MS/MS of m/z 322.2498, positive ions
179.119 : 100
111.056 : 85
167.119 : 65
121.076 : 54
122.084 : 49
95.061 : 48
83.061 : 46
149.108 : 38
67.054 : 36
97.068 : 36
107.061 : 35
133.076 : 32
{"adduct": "[M+H]+", "formula": "C18H31N3O2", "fragments": "179.119 C10H15N2O+, 167.119 C9H15N2O+, 111.056 C5H7N2O+", "smiles": "Cn1ccnc1C1OCCCC1CNCC1(O)CCCCCC1", "instrument": "Bruker timsTOF Pro 2", "collision_energy": "60 eV", "ccs": "179.2"}
